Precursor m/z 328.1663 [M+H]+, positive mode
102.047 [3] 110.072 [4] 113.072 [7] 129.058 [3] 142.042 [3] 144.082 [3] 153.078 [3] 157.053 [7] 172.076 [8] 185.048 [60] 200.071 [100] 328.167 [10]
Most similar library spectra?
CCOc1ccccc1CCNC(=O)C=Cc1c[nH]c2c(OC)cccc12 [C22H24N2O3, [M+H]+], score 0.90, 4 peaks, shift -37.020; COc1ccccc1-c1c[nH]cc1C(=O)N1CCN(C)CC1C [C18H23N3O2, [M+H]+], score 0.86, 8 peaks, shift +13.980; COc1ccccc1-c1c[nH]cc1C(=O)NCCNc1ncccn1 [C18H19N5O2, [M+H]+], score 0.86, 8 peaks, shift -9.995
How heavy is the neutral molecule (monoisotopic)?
327.1583
Candidate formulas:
C15H22FN3O4 (-1.3 ppm), C18H21N3O3 (+2.2 ppm), C15H28ClF2NS (-2.7 ppm), C14H27ClFNO4 (-6.8 ppm), C11H26N3O6P (+9.5 ppm); 36 CHNOPSFCl formulas within 10 ppm
Write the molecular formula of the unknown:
C18H21N3O3
Elucidated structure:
COc1ccccc1-c1c[nH]cc1C(=O)N1CCN(C(C)=O)CC1
So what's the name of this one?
1-{4-[4-(2-methoxyphenyl)-1H-pyrrole-3-carbonyl]piperazin-1-yl}ethan-1-one
MS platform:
Bruker timsTOF Pro 2
Which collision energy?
stepped 20/40/60 eV
CCS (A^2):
179.1
